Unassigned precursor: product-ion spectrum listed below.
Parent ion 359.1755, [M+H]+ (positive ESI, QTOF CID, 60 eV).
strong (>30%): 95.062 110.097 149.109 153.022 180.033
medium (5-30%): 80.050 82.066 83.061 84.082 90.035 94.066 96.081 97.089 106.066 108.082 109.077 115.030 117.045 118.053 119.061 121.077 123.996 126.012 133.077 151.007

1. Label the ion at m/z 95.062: C5H7N2+
2. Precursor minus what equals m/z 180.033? C10H17N3
3. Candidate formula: C18H23ClN6
4. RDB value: 10
5. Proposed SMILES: Cc1c(Cl)cnc(NCC2CCCN(C)C2c2ccnn2C)c1C#N
